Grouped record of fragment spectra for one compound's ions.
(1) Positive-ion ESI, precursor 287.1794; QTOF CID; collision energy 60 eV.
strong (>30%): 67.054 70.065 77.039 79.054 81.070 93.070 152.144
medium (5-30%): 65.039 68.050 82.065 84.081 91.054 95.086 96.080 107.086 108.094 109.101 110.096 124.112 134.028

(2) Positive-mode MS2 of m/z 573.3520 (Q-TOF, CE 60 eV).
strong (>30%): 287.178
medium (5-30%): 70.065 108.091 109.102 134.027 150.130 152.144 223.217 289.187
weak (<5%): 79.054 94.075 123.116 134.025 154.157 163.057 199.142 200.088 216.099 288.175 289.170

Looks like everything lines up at 286.1721 from 287.1794 as [M+H]+, 286.1724 from 573.3520 as [2M+H]+ neutral.
- Molecular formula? C14H26N2O2S
- Exercise: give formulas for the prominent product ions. from the [M+H]+ precursor, 152.144 C10H18N+, 81.070 C6H9+, 79.054 C6H7+, 70.065 C4H8N+, 67.054 C5H7+
- Candidate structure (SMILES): O=S(=O)(N1CCCC1)N1CCC2(CCCCC2)CC1
